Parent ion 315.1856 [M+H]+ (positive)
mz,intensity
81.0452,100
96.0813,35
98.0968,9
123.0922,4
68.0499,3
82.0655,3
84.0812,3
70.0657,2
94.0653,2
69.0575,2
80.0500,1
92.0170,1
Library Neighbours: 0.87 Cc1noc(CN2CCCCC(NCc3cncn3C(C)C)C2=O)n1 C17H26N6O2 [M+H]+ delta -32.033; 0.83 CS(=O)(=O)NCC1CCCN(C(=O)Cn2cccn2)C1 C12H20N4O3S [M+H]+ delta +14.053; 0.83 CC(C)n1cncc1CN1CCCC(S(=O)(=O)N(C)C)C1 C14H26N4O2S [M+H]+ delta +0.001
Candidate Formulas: C11H27FN4O3S (-1.5 ppm), C14H26N4O2S (+2.2 ppm), C9H27ClN8S (+4.9 ppm); 23 CHNOPSFCl formulas within 10 ppm
Formula: C14H26N4O2S
Fragments: 123.0922 C7H11N2+; 98.0968 C6H12N+; 96.0813 C6H10N+; 81.0452 C4H5N2+; 68.0499 C4H6N+
Diagnostic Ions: 84.0812 = tetrahydropyridinium (piperidine type)
Groups: tertiary amine, sulfonamide, piperidine, imidazole
Smiles: CC(C)n1ccnc1CN1CCCC(S(=O)(=O)N(C)C)C1
Instrument: Bruker timsTOF Pro 2
Collision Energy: 60 eV
Ccs: 171.6
